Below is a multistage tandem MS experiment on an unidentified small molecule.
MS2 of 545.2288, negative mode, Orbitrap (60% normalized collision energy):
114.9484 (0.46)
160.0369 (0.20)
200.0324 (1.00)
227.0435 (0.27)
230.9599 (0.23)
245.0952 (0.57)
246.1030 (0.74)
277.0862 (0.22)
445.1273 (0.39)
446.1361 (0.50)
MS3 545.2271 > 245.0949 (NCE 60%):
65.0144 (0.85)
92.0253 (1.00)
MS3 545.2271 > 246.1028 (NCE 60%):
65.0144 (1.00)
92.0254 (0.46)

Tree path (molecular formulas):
C30H28F3N6O- -(C14H16F3N3O)-> C16H12N3-
adduct	[M-H]-
formula	C30H29F3N6O
smiles	CCc1ccc(C(=O)Nc2cc(CN3CCN(C)CC3)cc(C(F)(F)F)c2)cc1C#Cc1cnc2ccnn2c1
